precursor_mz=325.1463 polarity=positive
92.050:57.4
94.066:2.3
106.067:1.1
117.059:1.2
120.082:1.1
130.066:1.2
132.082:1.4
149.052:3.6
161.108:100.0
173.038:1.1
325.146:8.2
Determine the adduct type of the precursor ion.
[M+H]+
Anyone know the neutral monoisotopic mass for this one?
324.1386
Which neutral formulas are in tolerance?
C18H17FN4O (+1.2 ppm), C14H22F2O6 (+1.8 ppm), C10H24N6O2S2 (-3.7 ppm), C14H25FO5S (-5.1 ppm); 45 CHNOPSFCl formulas within 10 ppm
Formula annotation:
C18H17FN4O
Note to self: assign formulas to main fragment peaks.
149.052 C8H6FN2+
Which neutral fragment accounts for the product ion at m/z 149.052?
C10H12N2O
Compound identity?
N-{[3-(2-fluorophenyl)-1,2,4-oxadiazol-5-yl]methyl}-N-[(pyridin-3-yl)methyl]cyclopropanamine
Translate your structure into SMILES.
c1cncc(CN(Cc2nc(-c3ccccc3F)no2)C2CC2)c1
Instrument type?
Bruker timsTOF Pro 2
Collision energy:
stepped 20/40/60 eV
Collision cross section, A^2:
172.6
